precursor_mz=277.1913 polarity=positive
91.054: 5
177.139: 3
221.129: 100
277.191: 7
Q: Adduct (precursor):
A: [M+H]+
Q: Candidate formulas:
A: C16H24N2O2 (+0.9 ppm), C9H24N8S (-1.6 ppm), C13H25FN2O3 (-3.2 ppm), C11H25ClN6 (+4.0 ppm)
Q: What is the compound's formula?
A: C16H24N2O2
Q: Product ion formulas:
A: 221.129 C12H17N2O2+, 177.139 C11H17N2+, 91.054 C7H7+
Q: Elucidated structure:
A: C(=O)(NC1CCN(Cc2ccccc2)C1)OC(C)(C)C
Q: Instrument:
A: Orbitrap ID-X
Q: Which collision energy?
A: NCE 20
